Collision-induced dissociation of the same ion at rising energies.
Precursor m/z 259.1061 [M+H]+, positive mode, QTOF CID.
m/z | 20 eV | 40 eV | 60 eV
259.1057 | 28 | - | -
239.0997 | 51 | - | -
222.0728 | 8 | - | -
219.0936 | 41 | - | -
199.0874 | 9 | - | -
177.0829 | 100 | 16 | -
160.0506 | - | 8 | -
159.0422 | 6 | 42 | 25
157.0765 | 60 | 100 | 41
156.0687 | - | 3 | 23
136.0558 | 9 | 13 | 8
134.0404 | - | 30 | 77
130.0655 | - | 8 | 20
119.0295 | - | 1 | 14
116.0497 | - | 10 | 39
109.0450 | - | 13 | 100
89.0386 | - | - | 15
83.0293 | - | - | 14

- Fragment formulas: 239.0997 C12H13F2N2O+; 219.0936 C12H12FN2O+; 159.0422 C8H6F3+; 157.0765 C10H9N2+; 156.0687 C10H8N2+; 136.0558 C8H7FN+; 134.0404 C8H5FN+; 130.0655 C9H8N+
- Based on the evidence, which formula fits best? C12H13F3N2O
- Assigned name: 4-amino-1-{[2-(trifluoromethyl)phenyl]methyl}pyrrolidin-2-one
- Assigned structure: NC1CC(=O)N(Cc2ccccc2C(F)(F)F)C1
